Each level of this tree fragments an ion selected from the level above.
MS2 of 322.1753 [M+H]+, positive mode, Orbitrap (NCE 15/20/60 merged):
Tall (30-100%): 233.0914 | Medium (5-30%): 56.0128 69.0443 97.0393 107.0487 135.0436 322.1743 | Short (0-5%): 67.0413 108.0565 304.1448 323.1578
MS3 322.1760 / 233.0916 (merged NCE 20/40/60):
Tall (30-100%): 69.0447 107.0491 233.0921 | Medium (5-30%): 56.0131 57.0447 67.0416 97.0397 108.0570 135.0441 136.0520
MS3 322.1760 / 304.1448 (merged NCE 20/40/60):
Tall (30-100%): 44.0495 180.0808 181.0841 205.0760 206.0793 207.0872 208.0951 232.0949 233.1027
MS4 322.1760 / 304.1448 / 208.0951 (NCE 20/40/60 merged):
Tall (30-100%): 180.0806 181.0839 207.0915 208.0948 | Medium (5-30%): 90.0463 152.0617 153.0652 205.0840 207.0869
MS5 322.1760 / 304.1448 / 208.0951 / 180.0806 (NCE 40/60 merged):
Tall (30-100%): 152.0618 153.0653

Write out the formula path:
C16H24N3O4+, minus C4H11NO gives C12H13N2O3+
Formula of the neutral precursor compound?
C16H23N3O4
Structure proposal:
COc1cc(CNC(C)(C)CO)ccc1OCc1nc(C)no1
